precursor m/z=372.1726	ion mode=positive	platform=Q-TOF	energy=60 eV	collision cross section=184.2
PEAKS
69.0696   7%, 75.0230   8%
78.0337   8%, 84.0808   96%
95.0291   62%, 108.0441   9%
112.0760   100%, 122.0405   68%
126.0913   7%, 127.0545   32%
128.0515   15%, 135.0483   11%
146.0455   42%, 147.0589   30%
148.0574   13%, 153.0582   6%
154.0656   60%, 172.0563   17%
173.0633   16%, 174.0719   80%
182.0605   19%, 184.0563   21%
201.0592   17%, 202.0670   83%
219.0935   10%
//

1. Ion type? [M+H]+
2. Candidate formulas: C20H22FN3O3 (+2.2 ppm), C16H26F4NO2P (+4.3 ppm), C15H23ClFN7O (+4.5 ppm), C23H21N3O2 (+5.2 ppm); 72 CHNOPSFCl formulas within 10 ppm
3. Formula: C20H22FN3O3
4. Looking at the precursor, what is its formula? C20H23FN3O3+
5. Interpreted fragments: 202.0670 C12H9FNO+; 184.0563 C12H7FN+; 182.0605 C12H8NO+; 174.0719 C11H9FN+; 154.0656 C11H8N+; 112.0760 C6H10NO+; 95.0291 C6H4F+; 84.0808 C5H10N+
6. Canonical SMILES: CC(=O)N1CCCC(C(=O)NCc2ccc(Oc3cccc(F)c3)nc2)C1
